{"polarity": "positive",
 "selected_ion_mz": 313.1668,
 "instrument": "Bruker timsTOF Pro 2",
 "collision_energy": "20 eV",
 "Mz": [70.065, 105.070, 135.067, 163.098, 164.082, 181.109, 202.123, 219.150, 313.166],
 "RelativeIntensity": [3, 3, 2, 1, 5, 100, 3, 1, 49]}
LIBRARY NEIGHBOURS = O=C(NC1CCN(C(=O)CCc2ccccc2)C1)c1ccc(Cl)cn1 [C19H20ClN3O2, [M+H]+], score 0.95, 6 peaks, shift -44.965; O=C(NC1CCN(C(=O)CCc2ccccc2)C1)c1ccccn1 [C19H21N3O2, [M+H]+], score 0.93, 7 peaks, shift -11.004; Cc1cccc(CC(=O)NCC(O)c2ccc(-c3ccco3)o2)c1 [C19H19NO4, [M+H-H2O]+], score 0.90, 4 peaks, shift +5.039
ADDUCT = [M+H]+
FORMULA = C17H20N4O2
FRAGMENTS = 202.123 C13H16NO+; 181.109 C8H13N4O+; 164.082 C8H10N3O+; 105.070 C8H9+; 70.065 C4H8N+
RDBE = 10
SMILES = O=C(NC1CCN(C(=O)CCc2ccccc2)C1)c1cc[nH]n1
